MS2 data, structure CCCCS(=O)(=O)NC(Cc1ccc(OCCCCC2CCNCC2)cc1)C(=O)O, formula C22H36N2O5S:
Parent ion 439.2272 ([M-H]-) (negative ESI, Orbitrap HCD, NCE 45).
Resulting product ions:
63.962 : 94
64.970 : 7
72.009 : 6
79.981 : 8
119.050 : 12
121.032 : 100
136.043 : 23
154.123 : 2
302.175 : 12
319.201 : 54
